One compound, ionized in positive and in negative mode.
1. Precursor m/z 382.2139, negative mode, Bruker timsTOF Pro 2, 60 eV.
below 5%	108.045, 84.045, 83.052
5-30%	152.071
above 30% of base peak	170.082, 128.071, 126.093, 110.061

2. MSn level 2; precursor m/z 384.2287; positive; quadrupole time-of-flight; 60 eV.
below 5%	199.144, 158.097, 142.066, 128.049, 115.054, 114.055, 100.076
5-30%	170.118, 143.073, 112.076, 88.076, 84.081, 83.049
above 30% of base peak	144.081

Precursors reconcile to 383.2212 from 382.2139 as [M-H]-; 383.2214 from 384.2287 as [M+H]+.
Question: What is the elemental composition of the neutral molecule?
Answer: C22H29N3O3
Question: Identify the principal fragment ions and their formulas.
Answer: from the [M-H]- precursor, 152.071 C8H10NO2-, 128.071 C6H10NO2-, 126.093 C7H12NO-, 110.061 C6H8NO-
Question: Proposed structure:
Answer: Cc1ccc2[nH]cc(CCC(=O)N3CC(C)C(C(=O)N4CCOCC4)C3)c2c1
